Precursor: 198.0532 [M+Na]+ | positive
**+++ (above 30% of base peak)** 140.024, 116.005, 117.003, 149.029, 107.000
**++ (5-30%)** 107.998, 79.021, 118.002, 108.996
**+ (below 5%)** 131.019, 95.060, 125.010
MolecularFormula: C10H9NO2. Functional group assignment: methoxy, benzene ring, pyridine. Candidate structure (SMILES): c12ccccc1c(OC)c[nH]c2=O. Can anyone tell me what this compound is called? 4-methoxy-2h-isoquinolin-1-one. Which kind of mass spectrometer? Orbitrap ID-X. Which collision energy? NCE 30%.
